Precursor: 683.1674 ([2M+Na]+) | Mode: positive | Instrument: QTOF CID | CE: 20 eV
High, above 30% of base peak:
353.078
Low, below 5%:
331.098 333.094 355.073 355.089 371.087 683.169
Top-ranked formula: C16H15ClN4O2.
